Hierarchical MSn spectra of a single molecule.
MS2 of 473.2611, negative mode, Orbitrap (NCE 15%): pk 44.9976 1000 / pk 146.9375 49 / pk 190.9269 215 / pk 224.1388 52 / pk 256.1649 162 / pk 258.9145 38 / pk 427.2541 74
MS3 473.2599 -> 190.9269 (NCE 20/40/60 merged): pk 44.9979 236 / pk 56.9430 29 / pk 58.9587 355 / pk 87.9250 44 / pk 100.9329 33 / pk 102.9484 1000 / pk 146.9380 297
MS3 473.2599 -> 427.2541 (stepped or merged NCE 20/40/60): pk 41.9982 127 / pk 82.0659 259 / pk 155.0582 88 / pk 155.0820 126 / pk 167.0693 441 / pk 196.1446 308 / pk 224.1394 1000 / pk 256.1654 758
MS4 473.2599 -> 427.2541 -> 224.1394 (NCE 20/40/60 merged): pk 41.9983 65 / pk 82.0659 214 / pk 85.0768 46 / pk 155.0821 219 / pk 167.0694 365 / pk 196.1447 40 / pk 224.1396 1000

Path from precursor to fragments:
C21H37N4O8- -(CH2O2)-> C20H35N4O6- -(C9H17NO4)-> C11H18N3O2-
The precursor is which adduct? [M+HCOO]-
Deduce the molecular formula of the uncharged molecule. C20H36N4O6
Give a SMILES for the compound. CCC(C)C(NC(=O)N1CCN(C(=O)NC(C(=O)OC)C(C)CC)CC1)C(=O)OC
